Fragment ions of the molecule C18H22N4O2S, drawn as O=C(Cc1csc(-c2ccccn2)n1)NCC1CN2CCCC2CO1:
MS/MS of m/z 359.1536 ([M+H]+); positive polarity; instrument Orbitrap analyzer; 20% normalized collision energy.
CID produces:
359.1527:100 203.0271:44 157.1333:41 140.1068:7 205.0429:3 138.0912:2
